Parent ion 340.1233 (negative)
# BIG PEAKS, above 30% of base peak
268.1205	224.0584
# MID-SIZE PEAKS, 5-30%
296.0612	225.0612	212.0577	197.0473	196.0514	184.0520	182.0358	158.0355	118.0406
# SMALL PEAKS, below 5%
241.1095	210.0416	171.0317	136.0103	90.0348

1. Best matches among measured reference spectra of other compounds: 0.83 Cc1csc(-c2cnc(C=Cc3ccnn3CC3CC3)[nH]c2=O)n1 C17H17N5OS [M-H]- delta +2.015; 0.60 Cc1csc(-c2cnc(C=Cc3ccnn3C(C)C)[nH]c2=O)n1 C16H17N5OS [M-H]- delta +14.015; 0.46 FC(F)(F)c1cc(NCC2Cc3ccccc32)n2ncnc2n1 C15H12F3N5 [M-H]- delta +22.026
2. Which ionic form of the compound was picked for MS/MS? [M-H]-
3. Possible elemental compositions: C17H19N5OS (-1.3 ppm), C12H19F4N5S (+2.5 ppm), C12H14F3N9 (-5.4 ppm), C16H24ClN3OS (-6.7 ppm), C12H25FN3O3PS (-9.5 ppm); 53 CHNOPSFCl formulas within 10 ppm
4. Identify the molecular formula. C17H19N5OS
5. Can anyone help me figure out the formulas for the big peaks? 296.0612 C14H10N5OS-, 241.1095 C13H13N4O-, 197.0473 C10H5N4O-, 184.0520 C10H6N3O-, 182.0358 C10H4N3O-, 90.0348 C6H4N-
6. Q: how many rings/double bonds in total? 11
7. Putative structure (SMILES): Cc1csc(-c2cnc(C=Cc3ccnn3CC(C)C)[nH]c2=O)n1
8. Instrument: Bruker timsTOF Pro 2
9. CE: 60 eV
10. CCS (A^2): 191.3
